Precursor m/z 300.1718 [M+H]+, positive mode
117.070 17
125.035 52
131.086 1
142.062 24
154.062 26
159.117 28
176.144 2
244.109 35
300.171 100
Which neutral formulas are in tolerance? C17H21N3O2 (+3.8 ppm), C9H26ClN7S (-4.6 ppm), C12H19F2N7 (-8.3 ppm); 22 CHNOPSFCl formulas within 10 ppm. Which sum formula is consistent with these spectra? C17H21N3O2. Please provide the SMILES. Cn1nc(C(=O)N2CC(c3ccccc3)CC2(C)C)cc1O. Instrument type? Bruker timsTOF Pro 2. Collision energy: 20 eV. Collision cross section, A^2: 173.7.
